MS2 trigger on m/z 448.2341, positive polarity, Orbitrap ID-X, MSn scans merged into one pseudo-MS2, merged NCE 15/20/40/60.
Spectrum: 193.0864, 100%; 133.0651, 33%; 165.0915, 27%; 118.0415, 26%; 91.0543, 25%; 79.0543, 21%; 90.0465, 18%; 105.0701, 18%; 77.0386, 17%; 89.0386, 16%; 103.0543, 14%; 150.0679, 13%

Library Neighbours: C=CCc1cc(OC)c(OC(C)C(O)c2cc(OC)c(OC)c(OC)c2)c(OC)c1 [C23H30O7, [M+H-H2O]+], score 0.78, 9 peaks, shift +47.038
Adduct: [M+NH4]+
Formula: C24H30O7
Precursor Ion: C24H34NO7+
Class: Benzenoids > Benzene and substituted derivatives > Benzyloxycarbonyls
Np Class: Shikimates and Phenylpropanoids > Lignans
Smiles: C=CCc1cc(OC)c(OC(C)C(OC(C)=O)c2ccc(OC)c(OC)c2)c(OC)c1
Name: Maceneolignan H
Reported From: Myristica fragrans
